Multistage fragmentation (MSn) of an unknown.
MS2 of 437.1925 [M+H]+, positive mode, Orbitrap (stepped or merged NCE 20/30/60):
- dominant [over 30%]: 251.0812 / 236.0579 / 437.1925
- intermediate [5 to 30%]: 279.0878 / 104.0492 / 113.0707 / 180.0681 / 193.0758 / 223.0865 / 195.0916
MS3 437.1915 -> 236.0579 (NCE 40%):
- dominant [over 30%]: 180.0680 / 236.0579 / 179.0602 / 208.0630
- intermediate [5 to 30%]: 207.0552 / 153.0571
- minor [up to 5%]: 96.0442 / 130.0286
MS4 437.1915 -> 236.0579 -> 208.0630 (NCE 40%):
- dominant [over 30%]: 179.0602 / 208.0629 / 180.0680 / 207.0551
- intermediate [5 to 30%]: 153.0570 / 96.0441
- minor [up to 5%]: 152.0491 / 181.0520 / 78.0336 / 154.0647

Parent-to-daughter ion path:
C22H25N6O4+ -(C10H19NO3)-> C12H6N5O+ -(CO)-> C11H6N5+
- Determine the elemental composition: C22H24N6O4
- What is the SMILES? CCOC(=O)N1CCN(C(=O)c2nnn(-c3ccccc3OC)c2-c2ccccn2)CC1
